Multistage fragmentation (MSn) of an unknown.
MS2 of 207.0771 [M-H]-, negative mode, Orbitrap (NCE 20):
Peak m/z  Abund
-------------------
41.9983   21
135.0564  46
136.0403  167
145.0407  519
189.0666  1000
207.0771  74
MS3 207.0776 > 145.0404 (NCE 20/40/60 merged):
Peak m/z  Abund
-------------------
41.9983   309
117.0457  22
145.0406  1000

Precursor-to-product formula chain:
C10H11N2O3- -(C2H6O2)-> C8H5N2O-
{"formula": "C10H12N2O3", "class": "Benzenoids > Benzene and substituted derivatives > Benzoic acids and derivatives", "smiles": "CC(NC(=O)c1ccccc1N)C(=O)O", "name": "Anthraniloylalanin"}
